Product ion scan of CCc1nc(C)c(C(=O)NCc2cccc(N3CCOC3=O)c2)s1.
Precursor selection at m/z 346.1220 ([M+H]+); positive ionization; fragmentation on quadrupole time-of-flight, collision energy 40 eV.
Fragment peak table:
strong (>30%): 154.0332 176.0715
medium (5-30%): 105.0711 117.0585 126.0383 128.0540 132.0819
weak (<5%): 91.0553 113.0303 115.0554 130.0660 131.0741
